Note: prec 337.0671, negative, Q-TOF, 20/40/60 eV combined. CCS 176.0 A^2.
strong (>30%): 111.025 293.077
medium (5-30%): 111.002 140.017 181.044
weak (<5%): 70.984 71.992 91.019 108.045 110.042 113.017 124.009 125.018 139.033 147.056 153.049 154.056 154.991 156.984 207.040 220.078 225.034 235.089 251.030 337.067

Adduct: [M-H]-
Formula: C15H15FN2O4S
Groups: carboxylic acid, amide, benzene ring, thiazole, aryl fluoride
Name: 2-{[2-(4-fluorophenoxy)-2-methylpropanamido]methyl}-1,3-thiazole-4-carboxylic acid
Smiles: CC(C)(Oc1ccc(F)cc1)C(=O)NCc1nc(C(=O)O)cs1
